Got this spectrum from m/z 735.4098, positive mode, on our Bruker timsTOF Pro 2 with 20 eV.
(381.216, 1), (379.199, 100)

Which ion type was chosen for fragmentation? [2M+Na]+. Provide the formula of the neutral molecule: C21H28N2O3.
